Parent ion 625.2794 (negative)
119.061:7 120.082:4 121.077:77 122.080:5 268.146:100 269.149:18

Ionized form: [2M-H]-. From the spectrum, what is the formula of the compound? C17H19N3O3. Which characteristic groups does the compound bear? carboxylic acid, amide, benzene ring, pyrazole. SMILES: CC(C(=O)O)c1cccc(NC(=O)c2cnn3c2CCCC3)c1. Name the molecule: 2-(3-{4H,5H,6H,7H-pyrazolo[1,5-a]pyridine-3-amido}phenyl)propanoic acid. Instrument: Bruker timsTOF Pro 2. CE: 60 eV. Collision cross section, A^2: 239.5.
